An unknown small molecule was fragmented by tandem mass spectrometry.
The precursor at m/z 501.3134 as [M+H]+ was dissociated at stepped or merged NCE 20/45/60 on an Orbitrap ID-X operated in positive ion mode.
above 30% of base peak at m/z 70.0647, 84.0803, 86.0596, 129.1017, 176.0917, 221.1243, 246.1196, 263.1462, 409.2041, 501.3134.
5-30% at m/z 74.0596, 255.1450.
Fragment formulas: 255.1450 C11H19N4O3+; 129.1017 C6H13N2O+; 86.0596 C4H8NO+; 84.0803 C5H10N+; 74.0596 C3H8NO+; 70.0647 C4H8N+
Structurally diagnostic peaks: 70.0647 = pyrrolinium (proline/pyrrolidine immonium)
What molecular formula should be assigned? C21H40N8O6
What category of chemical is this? Organic Polymers > Polypeptides
In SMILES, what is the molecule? CC(O)C(N)C(=O)NC(CCCCN)C(=O)N1CCCC1C(=O)NC(CCCN=C(N)N)C(=O)O
Compound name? Tuftsin
